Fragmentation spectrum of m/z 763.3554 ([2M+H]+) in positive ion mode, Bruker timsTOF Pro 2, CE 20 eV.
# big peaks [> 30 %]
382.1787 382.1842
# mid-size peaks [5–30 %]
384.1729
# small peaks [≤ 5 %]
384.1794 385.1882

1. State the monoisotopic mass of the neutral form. 381.1722
2. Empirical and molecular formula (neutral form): C18H27N3O4S
3. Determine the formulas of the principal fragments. 382.1787 C18H28N3O4S+
